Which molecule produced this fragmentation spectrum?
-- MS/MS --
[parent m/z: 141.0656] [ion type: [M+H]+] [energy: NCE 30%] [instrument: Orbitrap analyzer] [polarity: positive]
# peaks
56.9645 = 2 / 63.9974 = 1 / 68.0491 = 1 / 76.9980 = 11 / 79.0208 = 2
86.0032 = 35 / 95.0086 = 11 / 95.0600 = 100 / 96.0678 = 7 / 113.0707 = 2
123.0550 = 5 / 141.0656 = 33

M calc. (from [M+H]+): 141.0656 - 1.0073 = 140.0583 Da
Only C6H8N2O2 satisfies the 5 ppm criterion, deviating by -1.8 ppm (RDBE 4).
Key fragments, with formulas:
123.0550 C6H7N2O+, loss of water (H2O)
96.0678 C5H8N2+, loss of CHO2
95.0600 C5H7N2+, loss of formic acid (or H2O + CO) (CH2O2)
Substructure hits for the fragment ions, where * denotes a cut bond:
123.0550 *C(=O)Cc1ccnn1C
96.0678 *Cc1ccnn1C
95.0600 *Cc1ccnn1C
ID: Cn1nccc1CC(=O)O  FORMULA: C6H8N2O2
